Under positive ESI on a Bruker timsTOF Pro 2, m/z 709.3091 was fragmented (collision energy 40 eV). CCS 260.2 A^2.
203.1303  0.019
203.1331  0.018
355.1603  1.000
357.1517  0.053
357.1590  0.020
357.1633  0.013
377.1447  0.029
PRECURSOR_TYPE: [2M+H]+. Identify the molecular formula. C19H22N4OS. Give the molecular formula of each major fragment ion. 355.1603 C19H23N4OS+. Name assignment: 4-(thiophen-2-yl)-1-(4-{[1,2,4]triazolo[4,3-a]pyridin-3-yl}piperidin-1-yl)butan-1-one. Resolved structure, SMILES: O=C(CCCc1cccs1)N1CCC(c2nnc3ccccn23)CC1.
